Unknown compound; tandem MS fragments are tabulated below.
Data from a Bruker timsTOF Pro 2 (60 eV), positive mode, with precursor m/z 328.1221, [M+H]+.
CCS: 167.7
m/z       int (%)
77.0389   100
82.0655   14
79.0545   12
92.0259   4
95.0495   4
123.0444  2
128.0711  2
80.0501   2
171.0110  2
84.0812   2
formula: C15H21NO5S
groups: ester; methoxy; sulfonamide; benzene ring; piperidine
smiles: CCOC(=O)C1CCN(S(=O)(=O)c2ccccc2OC)CC1
